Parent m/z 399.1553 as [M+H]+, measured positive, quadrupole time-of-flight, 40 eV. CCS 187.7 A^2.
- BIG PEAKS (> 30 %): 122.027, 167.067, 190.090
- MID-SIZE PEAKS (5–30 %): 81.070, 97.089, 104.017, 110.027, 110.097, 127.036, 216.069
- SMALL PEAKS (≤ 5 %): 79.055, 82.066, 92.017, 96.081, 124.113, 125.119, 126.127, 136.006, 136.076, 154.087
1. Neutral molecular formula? C19H24F2N2O3S
2. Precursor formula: C19H25F2N2O3S+
3. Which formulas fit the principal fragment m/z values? 216.069 C9H14NO3S+, 190.090 C8H16NO2S+, 167.067 C10H9F2+, 127.036 C7H5F2+, 122.027 C3H8NO2S+, 110.097 C7H12N+, 104.017 C3H6NOS+, 81.070 C6H9+
4. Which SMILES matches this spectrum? O=C(NC1CCCc2c(F)cc(F)cc21)N1CCC2(CCC2)S(=O)(=O)CC1
